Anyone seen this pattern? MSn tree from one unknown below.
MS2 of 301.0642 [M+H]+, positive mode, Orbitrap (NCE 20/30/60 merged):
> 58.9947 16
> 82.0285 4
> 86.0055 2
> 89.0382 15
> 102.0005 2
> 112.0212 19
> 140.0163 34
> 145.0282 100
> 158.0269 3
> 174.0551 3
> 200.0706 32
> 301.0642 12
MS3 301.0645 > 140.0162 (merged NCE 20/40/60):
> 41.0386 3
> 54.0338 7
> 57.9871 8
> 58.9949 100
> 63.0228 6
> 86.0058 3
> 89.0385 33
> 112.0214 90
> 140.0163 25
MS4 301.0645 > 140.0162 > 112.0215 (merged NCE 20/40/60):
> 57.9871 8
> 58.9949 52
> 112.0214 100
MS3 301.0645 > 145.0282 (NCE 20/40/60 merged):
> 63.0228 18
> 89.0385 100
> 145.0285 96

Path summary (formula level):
C15H13N2O3S+ -(C9H7NO2)-> C6H6NOS+ -(CO)-> C5H6NS+
C15H13N2O3S+ -(C6H8N2OS)-> C9H5O2+
Q: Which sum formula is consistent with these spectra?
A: C15H12N2O3S
Q: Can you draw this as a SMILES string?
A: O=C(c1cc2ccccc2o1)N1CC(Oc2nccs2)C1
